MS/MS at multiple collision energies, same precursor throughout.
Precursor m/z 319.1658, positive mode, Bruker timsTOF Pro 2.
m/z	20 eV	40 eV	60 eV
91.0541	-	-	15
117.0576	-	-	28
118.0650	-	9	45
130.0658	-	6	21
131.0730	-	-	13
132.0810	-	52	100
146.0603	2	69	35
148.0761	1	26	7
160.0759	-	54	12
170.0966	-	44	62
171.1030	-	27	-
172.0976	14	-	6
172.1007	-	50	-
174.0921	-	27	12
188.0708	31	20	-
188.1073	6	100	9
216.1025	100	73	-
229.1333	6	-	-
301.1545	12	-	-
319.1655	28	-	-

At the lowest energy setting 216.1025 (C13H14NO2+) is the base peak; at the highest, 132.0810 (C9H10N+) is.
{"adduct": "[M+H]+", "fragments": "301.1545 C17H21N2O3+, 216.1025 C13H14NO2+, 188.1073 C12H14NO+, 188.0708 C11H10NO2+, 174.0921 C11H12NO+, 172.1007 C11H12N2+, 172.0976 C8H14NO3+, 170.0966 C12H12N+", "formula": "C17H22N2O4", "smiles": "CN(CCC(=O)O)C(=O)CCCN1C(=O)CCc2ccccc21"}
